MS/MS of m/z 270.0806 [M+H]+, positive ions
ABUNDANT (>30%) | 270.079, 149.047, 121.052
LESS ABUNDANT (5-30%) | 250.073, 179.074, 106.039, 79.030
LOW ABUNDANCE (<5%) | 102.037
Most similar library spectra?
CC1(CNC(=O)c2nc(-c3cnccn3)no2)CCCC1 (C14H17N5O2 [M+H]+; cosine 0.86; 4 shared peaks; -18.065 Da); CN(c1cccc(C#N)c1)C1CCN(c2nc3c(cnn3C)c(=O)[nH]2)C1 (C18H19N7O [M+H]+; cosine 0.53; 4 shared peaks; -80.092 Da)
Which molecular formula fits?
C10H9F2N5O2
What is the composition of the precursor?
C10H10F2N5O2+
For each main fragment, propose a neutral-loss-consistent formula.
250.073 C10H9FN5O2+; 102.037 C4H5FNO+
Propose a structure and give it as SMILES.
CC(F)(F)CNC(=O)c1nc(-c2cnccn2)no1
Which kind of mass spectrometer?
Bruker timsTOF Pro 2
CE:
20 eV
Collision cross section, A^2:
162.8
